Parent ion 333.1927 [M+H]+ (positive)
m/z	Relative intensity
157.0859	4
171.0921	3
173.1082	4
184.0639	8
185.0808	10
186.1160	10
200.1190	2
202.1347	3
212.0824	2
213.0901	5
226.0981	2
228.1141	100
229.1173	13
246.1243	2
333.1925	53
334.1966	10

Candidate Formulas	C9H26ClFN8O2 (+0.9 ppm), C17H24N4O3 (+1.8 ppm), C14H28ClF3N2O (+3.6 ppm), C12H24F4N4O2 (+5.7 ppm), C15H21FN8 (-5.7 ppm); 26 CHNOPSFCl formulas within 10 ppm
Formula	C17H24N4O3
Fragments	228.1141 C13H14N3O+, 202.1347 C12H16N3+, 186.1160 C12H14N2+, 184.0639 C11H8N2O+, 173.1082 C11H13N2+, 171.0921 C11H11N2+
Smiles	CN(C)c1cc(CNC(=O)NC(C)(CO)CO)c2ccccc2n1
Instrument	Bruker timsTOF Pro 2
Collision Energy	20/40/60 eV combined
Ccs	181.7
